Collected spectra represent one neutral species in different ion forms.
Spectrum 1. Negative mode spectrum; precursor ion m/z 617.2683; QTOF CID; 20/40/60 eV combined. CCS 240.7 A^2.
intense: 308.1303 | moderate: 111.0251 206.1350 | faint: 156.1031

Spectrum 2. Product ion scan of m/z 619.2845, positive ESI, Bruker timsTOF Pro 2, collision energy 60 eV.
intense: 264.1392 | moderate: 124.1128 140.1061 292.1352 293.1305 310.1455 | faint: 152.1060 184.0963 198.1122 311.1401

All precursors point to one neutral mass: 309.1378 from 617.2683 as [2M-H]-; 309.1386 from 619.2845 as [2M+H]+.
FORMULA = C16H20FNO4
FRAGMENTS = from the [2M+H]+ precursor, 264.1392 C15H19FNO2+; 184.0963 C9H14NO3+; 152.1060 C9H14NO+; 140.1061 C8H14NO+; 124.1128 C8H14N+
SMILES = O=C(O)CC1CCCN(C(=O)COc2cccc(F)c2)CC1
